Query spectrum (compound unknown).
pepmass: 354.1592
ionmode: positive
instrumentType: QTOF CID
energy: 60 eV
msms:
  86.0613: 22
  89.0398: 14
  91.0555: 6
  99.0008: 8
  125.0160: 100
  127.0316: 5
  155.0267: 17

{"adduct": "[M+H]+", "formula": "C17H24ClN3O3", "smiles": "COc1ccc(Cl)cc1CN1CCN(C(=O)C2COCCN2)CC1", "name": "3-{4-[(5-chloro-2-methoxyphenyl)methyl]piperazine-1-carbonyl}morpholine"}
